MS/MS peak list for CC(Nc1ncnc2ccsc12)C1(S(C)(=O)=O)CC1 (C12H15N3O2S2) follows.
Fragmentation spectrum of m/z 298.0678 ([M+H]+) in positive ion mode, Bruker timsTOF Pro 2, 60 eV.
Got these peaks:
m/z = 62.9899; 67.0539; 81.0003; 92.0367; 98.0058; 107.9905; 110.0064; 124.0092; 125.0169; 135.0015; 136.9984; 152.0283; 154.0233; 164.0277; 177.0502
INTENSITY = 4; 2; 14; 8; 16; 9; 3; 3; 17; 100; 5; 58; 4; 5; 2
ion = CH3OS+; C5H7+; CH5O2S+; -; C4H4NS+; C5H2NS+; C5H4NS+; -; -; C6H3N2S+; -; C6H6N3S+; -; C7H6N3S+; -
